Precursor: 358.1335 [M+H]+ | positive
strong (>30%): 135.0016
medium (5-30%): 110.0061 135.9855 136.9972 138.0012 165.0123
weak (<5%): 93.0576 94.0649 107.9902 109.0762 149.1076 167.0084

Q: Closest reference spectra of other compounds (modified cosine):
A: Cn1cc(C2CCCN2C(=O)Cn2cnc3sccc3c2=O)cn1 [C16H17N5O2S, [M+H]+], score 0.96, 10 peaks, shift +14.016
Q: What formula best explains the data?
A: C17H19N5O2S
Q: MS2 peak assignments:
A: 165.0123 C7H5N2OS+; 135.9855 C6H2NOS+; 135.0016 C6H3N2S+
Q: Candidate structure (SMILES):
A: Cc1n[nH]c(C)c1C1CCCN1C(=O)Cn1cnc2sccc2c1=O
Q: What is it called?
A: 3-{2-[2-(3,5-dimethyl-1H-pyrazol-4-yl)pyrrolidin-1-yl]-2-oxoethyl}-3H,4H-thieno[2,3-d]pyrimidin-4-one
Q: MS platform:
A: Bruker timsTOF Pro 2
Q: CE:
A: 60 eV
Q: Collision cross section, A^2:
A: 171.9
